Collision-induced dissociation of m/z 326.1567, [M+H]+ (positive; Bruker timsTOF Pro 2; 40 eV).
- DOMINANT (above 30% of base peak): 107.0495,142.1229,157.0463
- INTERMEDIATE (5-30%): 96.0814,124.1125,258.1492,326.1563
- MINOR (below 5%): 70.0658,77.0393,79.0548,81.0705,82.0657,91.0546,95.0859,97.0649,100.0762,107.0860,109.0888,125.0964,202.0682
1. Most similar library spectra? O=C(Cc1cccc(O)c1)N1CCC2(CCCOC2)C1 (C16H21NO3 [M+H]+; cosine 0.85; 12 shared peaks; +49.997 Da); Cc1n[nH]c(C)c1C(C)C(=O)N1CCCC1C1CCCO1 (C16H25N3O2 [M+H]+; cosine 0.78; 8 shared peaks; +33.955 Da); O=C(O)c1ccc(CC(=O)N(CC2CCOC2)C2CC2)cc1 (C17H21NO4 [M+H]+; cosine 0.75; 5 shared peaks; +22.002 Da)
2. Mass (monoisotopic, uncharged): 325.1489
3. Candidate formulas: C17H21F2NO3 (+1.5 ppm), C15H23F4NS (+2.1 ppm), C12H25ClFN5S (-2.8 ppm), C11H22F2N5O2P (+4.6 ppm), C10H24N5O5P (-6.4 ppm); 33 CHNOPSFCl formulas within 10 ppm
4. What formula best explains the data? C17H21F2NO3
5. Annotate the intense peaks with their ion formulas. 157.0463 C8H7F2O+, 142.1229 C8H16NO+, 107.0495 C7H7O+
6. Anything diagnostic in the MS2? 107.0495 = hydroxybenzyl
7. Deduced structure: O=C(Cc1ccc(OC(F)F)cc1)N1CCC2(CCCOC2)C1
